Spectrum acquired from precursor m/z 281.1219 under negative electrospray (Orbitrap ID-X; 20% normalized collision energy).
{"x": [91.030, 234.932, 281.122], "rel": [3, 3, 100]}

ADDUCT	[M-H]-
FORMULA	C13H16F2N4O
SMILES	N#Cc1ccc(C(=O)NC2CCN(CC(F)F)CC2)[nH]1
